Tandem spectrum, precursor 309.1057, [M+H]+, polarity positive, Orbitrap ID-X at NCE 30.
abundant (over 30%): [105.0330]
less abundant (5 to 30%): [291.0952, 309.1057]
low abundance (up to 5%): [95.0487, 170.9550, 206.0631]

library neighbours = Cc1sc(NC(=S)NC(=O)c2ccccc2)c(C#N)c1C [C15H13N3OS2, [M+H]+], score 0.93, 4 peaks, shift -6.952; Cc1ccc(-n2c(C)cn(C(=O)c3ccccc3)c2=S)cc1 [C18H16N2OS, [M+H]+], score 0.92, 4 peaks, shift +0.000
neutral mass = 308.0983
formula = C18H16N2OS
smiles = Cc1ccc(-c2csc(NC(=O)c3ccccc3)n2)c(C)c1
name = INH1
